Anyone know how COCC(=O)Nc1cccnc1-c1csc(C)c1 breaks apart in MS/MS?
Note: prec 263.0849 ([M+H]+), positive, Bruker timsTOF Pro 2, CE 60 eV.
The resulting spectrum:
major [> 30 %]:
169.077 / 187.034 [C10H7N2S+]
moderate [5–30 %]:
155.061 / 156.069 / 168.069 / 188.041 [C10H8N2S+] / 201.049 [C11H9N2S+]
Collision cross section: 156.7
